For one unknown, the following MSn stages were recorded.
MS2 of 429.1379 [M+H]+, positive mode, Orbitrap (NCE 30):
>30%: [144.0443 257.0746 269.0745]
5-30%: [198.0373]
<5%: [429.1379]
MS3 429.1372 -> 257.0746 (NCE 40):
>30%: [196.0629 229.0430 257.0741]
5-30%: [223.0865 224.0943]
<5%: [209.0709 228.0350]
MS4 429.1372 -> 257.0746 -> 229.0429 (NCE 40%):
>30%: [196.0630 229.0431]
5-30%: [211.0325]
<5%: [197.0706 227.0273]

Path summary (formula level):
C24H21N4O2S+ -(C10H8N2O)-> C14H13N2OS+ -(C2H4)-> C12H9N2OS+
1. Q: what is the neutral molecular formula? C24H20N4O2S
2. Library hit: N-[(6-ETHYL-5-OXO-5,6-DIHYDROPYRIDO[2,3-B][1,5]BENZOTHIAZEPIN-9-YL)METHYL]-1H-INDOLE-4-CARBOXAMIDE
3. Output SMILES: CCN1C(=O)c2cccnc2Sc2cc(CNC(=O)c3cccc4[nH]ccc34)ccc21
